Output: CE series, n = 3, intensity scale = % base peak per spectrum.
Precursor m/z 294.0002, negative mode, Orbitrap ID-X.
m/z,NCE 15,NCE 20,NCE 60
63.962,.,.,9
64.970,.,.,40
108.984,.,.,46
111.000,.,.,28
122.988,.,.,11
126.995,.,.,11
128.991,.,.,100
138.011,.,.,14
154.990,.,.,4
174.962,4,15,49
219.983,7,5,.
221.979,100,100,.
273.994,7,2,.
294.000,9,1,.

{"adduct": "[M-H]-", "fragments": "174.962 C6H4ClO2S-, 128.991 C6H3ClF-, 111.000 C6H4Cl-, 108.984 C6H2Cl-, 64.970 HO2S-", "formula": "C10H11ClFNO4S", "smiles": "CN(CCC(=O)O)S(=O)(=O)c1ccc(Cl)cc1F"}
